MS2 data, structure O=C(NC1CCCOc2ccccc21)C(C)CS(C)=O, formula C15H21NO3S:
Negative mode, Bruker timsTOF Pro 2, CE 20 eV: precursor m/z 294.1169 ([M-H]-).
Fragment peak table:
84.0452 (17) [C4H6NO-]
145.0649 (13) [C10H9O-]
230.1192 (100) [C14H16NO2-]
279.0935 (3) [C14H17NO3S-]
294.1163 (52) [C15H20NO3S-]
